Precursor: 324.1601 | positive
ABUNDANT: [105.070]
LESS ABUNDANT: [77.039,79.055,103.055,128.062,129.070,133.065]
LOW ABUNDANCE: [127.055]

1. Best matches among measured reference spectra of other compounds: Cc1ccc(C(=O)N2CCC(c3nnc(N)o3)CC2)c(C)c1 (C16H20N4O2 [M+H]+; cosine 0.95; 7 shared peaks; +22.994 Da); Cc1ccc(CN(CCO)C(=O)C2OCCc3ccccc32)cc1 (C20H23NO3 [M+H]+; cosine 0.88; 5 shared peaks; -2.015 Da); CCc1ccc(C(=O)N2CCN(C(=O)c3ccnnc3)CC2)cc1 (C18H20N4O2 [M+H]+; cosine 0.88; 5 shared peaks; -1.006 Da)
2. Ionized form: [M+H]+
3. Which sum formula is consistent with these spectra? C20H21NO3
4. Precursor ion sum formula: C20H22NO3+
5. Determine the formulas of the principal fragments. 133.065 C9H9O+, 129.070 C10H9+, 128.062 C10H8+, 127.055 C10H7+, 105.070 C8H9+, 103.055 C8H7+, 79.055 C6H7+, 77.039 C6H5+
6. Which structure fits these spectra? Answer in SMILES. Cc1cccc(C(=O)N2CC(C(=O)O)C(c3ccccc3)C2)c1C
7. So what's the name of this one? rac-(3R,4R)-1-(2,3-dimethylbenzoyl)-4-phenylpyrrolidine-3-carboxylic acid
8. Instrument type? Bruker timsTOF Pro 2
9. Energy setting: 60 eV
10. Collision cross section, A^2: 175.6
